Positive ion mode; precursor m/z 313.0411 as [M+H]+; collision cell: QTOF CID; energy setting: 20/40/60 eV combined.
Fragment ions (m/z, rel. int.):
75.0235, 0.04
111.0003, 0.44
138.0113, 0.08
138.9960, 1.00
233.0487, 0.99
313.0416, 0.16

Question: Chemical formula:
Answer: C13H13ClN2O3S
Question: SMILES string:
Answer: CS(=O)(=O)C1(c2noc(-c3ccccc3Cl)n2)CCC1
